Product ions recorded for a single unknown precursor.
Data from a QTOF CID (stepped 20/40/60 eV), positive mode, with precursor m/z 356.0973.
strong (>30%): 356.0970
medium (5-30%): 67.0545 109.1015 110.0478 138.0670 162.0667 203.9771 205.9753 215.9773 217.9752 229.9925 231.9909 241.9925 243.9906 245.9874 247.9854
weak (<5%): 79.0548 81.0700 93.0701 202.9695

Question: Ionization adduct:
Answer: [M+H]+
Question: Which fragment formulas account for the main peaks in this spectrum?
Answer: 245.9874 C7H9BrN3O2+, 241.9925 C8H9BrN3O+, 229.9925 C7H9BrN3O+, 215.9773 C6H7BrN3O+, 203.9771 C5H7BrN3O+, 138.0670 C6H8N3O+, 110.0478 C5H6N2O+, 67.0545 C5H7+
Question: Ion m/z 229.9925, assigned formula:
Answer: C7H9BrN3O+
Question: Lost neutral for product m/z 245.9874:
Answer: C8H14
Question: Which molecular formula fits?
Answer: C15H22BrN3O2
Question: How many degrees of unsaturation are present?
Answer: 6
Question: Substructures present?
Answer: alcohol; aniline nitrogen; pyrrolidine; aryl bromide
Question: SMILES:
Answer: Cn1ncc(N2CC(O)CC2C2CCCCC2)c(Br)c1=O
